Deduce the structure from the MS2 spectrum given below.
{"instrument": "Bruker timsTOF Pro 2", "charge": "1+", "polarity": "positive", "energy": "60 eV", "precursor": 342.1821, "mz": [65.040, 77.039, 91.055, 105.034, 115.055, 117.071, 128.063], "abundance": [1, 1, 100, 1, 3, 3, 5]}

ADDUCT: [M+H]+
FORMULA: C19H23N3O3
SMILES: Cc1noc(C2CC2)c1NC(=O)NC(c1ccccc1)C1CCCO1
